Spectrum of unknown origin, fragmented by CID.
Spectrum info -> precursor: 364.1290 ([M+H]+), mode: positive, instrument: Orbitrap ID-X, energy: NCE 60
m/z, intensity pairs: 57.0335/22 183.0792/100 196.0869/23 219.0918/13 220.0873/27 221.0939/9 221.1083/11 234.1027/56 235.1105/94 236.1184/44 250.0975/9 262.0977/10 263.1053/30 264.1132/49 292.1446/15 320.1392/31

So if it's [M+H]+, the molecule itself is 364.1290 - 1.0073 = 363.1217 Da.
With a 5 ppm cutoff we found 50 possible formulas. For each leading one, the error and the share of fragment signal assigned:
C20H17N3O4 -0.5 ppm, 100%
C10H15F2N9O4 +0.6 ppm, 100%
C14H18N7O3P +2.3 ppm, 100%
Parsimony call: C20H17N3O4 (-0.5 ppm, RDBE 14) beats C10H15F2N9O4, which covers the fragments equally but needs more heteroatom kinds.
Assigned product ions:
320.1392 C19H18N3O2+, loss of carbon dioxide (CO2)
292.1446 C18H18N3O+, loss of C2O3
264.1132 C16H14N3O+, loss of C4H4O3
236.1184 C15H14N3+, loss of C5H4O4
234.1027 C15H12N3+, loss of C5H6O4
220.0873 C14H10N3+, loss of C6H8O4
57.0335 C3H5O+, loss of C17H13N3O3
These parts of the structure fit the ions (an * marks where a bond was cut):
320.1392 *Cc1c(C(*)(O)CC)cc2n(c1=O)Cc1cc3c(N)cccc3nc1-2
264.1132 *Cc1c(*)cc2n(c1=O)Cc1cc3c(N)cccc3nc1-2
57.0335 *C(*)(O)CC
Predicted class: Alkaloids and derivatives / Camptothecins
The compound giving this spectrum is 9-Aminocamptothecin, C20H17N3O4, SMILES C1(O)(CC)C(=O)OCc2c1cc1n(c2=O)Cc2cc3c(N)cccc3nc2-1.
